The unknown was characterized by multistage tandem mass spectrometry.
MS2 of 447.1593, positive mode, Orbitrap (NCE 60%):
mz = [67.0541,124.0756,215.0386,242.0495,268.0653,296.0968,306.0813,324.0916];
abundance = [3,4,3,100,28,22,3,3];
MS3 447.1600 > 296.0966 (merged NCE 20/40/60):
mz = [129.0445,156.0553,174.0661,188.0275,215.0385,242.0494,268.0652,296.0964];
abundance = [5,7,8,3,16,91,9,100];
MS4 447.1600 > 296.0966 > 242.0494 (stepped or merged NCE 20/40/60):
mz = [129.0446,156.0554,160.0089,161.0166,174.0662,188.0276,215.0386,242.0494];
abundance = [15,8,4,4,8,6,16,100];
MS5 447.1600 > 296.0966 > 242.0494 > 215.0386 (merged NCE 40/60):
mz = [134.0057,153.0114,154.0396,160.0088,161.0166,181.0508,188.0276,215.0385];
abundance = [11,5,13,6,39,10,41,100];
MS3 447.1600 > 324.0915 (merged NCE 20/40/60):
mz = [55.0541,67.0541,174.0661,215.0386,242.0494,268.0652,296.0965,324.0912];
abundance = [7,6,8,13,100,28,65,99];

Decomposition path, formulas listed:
C23H23N6O2S+ -(C8H9NO2)-> C15H14N5S+ -(C4H6)-> C11H8N5S+ -(CHN)-> C10H7N4S+
C23H23N6O2S+ -(C7H9NO)-> C16H14N5OS+
Precursor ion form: [M+H]+. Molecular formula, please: C23H22N6O2S. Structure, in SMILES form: COc1cccc(NC(=O)C2CCN(c3nc4ccc(-c5cncnc5)nc4s3)CC2)c1. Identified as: N-(3-METHOXYPHENYL)-1-[5-(PYRIMIDIN-5-YL)-[1,3]THIAZOLO[5,4-B]PYRIDIN-2-YL]PIPERIDINE-4-CARBOXAMIDE.
